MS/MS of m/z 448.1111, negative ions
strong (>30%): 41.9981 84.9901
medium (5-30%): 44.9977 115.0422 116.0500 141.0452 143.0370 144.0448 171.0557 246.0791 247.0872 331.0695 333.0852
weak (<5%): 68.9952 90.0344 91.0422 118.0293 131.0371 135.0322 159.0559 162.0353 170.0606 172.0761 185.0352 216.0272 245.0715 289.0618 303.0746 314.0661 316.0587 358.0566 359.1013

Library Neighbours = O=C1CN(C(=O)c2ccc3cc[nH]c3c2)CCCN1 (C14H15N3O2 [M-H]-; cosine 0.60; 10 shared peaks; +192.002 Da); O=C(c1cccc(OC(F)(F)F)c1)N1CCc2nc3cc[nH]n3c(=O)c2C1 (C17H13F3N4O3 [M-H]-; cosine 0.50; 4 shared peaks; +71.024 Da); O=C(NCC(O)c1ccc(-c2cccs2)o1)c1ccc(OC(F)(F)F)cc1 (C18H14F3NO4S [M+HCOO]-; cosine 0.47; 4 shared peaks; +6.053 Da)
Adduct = [M+HCOO]-
Candidate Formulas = C24H19FNO2P (-2.1 ppm), C17H20ClF6NO (-2.1 ppm), C20H16F3N3O3 (-3.7 ppm), C10H19F6N5O3S (+4.0 ppm); 81 CHNOPSFCl formulas within 5 ppm
Formula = C20H16F3N3O3
Smiles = O=C1NCCN(C(=O)c2ccc3cc[nH]c3c2)C1c1ccc(OC(F)(F)F)cc1
Instrument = Orbitrap ID-X
Collision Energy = NCE 60%
